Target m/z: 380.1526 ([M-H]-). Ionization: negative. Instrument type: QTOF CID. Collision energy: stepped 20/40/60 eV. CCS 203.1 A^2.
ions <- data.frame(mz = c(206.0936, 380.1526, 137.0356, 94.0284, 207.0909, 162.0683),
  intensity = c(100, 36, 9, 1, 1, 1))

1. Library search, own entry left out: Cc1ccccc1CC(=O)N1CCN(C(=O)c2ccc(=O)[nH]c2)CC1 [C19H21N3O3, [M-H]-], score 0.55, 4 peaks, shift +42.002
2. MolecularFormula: C20H20FN5O2
3. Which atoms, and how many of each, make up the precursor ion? C20H19FN5O2-
4. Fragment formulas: 206.0936 C10H12N3O2-
5. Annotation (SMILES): C(=O)(NC(c1ccc(F)cc1)c1ncc[nH]1)c1cc(N2CCOCC2)ccn1
